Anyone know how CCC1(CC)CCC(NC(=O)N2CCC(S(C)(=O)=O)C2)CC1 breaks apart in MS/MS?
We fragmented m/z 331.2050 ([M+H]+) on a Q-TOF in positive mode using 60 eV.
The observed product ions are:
INTENSE (over 30%): 150.059 121.032 70.067. MODERATE (5 to 30%): 133.032 83.087 81.002. FAINT (up to 5%): 176.038 97.103 96.046 78.986 68.051.
Ion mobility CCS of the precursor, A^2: 183.6
